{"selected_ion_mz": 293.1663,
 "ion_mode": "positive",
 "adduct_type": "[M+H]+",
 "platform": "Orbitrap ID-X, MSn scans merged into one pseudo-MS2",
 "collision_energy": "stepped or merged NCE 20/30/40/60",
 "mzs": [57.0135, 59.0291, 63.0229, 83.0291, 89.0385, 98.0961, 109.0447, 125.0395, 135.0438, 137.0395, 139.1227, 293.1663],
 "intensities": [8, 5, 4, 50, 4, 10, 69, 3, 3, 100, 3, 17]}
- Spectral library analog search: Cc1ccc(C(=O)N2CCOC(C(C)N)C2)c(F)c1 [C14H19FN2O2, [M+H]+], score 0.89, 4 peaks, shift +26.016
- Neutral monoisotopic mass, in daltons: 292.1587
- Candidate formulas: C16H21FN2O2 (+1.1 ppm), C9H21FN8S (-1.3 ppm), C18H25ClO (-1.3 ppm), C14H26FO3P (-4.6 ppm), C19H20N2O (+5.0 ppm); 8 CHNOPSFCl formulas within 5 ppm
- Candidate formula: C16H21FN2O2
- Fragment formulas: 137.0395 C8H6FO+, 109.0447 C7H6F+, 98.0961 C6H12N+, 89.0385 C7H5+, 63.0229 C5H3+
- Can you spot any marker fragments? 109.0447 = fluorobenzyl
- Which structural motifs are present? amide; benzene ring; piperidine; aryl fluoride
- Compound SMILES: CC(=O)NCC1CCN(C(=O)c2ccc(F)cc2C)CC1
